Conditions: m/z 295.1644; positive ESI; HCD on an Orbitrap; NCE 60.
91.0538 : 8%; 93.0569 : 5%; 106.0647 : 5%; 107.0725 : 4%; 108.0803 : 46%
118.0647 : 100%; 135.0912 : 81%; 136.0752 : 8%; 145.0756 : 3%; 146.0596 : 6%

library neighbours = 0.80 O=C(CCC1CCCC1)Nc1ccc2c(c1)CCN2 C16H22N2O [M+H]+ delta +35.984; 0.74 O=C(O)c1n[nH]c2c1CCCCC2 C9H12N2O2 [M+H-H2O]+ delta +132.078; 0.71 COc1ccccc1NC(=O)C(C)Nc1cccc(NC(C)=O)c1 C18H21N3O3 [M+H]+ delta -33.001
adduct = [M+H]+
candidate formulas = C10H23ClN6O2 (+0.1 ppm), C13H24F2N2OS (-2.1 ppm), C15H22N2O4 (-2.8 ppm), C15H28ClFS (-4.4 ppm); 9 CHNOPSFCl formulas within 5 ppm
formula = C15H22N2O4
diagnostic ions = 91.0538 = benzyl/tropylium
groups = ester; methoxy; aniline nitrogen; carbamate; benzene ring
smiles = COC(=O)C(Cc1cccc(N)c1)NC(=O)OC(C)(C)C
name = Methyl 3-(3-aminophenyl)-2-((tert-butoxycarbonyl)amino)propanoate
